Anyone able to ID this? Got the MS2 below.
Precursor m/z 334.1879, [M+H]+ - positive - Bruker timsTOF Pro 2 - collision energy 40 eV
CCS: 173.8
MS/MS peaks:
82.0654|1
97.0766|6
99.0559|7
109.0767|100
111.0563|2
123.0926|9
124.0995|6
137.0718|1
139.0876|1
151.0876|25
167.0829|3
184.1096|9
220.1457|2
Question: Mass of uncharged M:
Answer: 333.1801
Question: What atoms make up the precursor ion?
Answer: C16H24N5O3+
Question: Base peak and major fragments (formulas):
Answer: 184.1096 C8H14N3O2+; 167.0829 C8H11N2O2+; 151.0876 C8H11N2O+; 124.0995 C7H12N2+; 123.0926 C7H11N2+; 109.0767 C6H9N2+; 99.0559 C4H7N2O+; 97.0766 C5H9N2+
Question: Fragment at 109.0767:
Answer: C6H9N2+
Question: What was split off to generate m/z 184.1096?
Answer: C8H10N2O
Question: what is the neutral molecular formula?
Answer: C16H23N5O3
Question: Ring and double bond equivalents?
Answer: 8
Question: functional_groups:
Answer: amide, pyrazole
Question: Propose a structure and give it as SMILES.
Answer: Cc1c(CCC(=O)NC2COCC2Oc2cnn(C)c2)cnn1C
Question: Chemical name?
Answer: 3-(1,5-dimethyl-1H-pyrazol-4-yl)-N-[(3S,4S)-4-[(1-methyl-1H-pyrazol-4-yl)oxy]oxolan-3-yl]propanamide
